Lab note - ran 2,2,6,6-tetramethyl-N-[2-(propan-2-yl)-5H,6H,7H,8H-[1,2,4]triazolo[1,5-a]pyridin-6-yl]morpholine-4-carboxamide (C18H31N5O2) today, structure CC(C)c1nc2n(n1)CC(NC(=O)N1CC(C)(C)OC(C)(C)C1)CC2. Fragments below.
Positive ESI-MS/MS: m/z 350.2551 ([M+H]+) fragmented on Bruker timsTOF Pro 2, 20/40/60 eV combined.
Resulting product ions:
strong (>30%): 207.125 350.257
medium (5-30%): 126.128 164.119 191.094 192.101 332.245
weak (<5%): 125.095
